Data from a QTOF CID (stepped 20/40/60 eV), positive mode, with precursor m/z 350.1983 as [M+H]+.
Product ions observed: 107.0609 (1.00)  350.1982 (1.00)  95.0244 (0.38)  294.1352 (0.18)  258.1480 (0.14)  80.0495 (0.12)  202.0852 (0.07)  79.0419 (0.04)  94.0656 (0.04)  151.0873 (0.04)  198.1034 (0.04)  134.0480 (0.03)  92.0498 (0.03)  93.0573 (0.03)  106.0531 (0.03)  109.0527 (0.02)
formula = C20H23N5O
smiles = CC(C)(C)n1cc(C(=O)N(Cc2ccncc2)Cc2cccnc2)cn1
name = 1-tert-butyl-N-[(pyridin-3-yl)methyl]-N-[(pyridin-4-yl)methyl]-1H-pyrazole-4-carboxamide
